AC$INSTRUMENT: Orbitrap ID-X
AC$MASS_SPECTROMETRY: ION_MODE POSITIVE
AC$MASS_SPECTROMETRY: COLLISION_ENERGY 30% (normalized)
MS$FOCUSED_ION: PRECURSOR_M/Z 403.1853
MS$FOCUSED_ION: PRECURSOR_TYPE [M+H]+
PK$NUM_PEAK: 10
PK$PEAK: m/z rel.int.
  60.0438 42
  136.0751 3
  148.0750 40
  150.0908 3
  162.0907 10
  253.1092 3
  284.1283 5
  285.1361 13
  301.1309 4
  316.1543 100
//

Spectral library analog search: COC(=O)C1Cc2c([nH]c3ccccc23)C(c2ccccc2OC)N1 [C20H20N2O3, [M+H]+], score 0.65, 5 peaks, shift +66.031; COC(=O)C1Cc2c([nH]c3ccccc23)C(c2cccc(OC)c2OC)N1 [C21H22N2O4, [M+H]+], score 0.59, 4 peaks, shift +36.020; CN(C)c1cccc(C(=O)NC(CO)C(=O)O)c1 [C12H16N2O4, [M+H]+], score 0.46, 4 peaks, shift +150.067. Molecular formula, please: C21H26N2O6. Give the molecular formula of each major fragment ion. 316.1543 C18H22NO4+, 148.0750 C9H10NO+, 60.0438 C2H6NO+. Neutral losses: C3H5NO2 (a serine residue) to 316.1543. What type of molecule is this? Phenylpropanoids and polyketides / Stilbenes. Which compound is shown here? Ombrabulin. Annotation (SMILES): COc1ccc(C=Cc2cc(OC)c(OC)c(OC)c2)cc1NC(=O)C(N)CO.
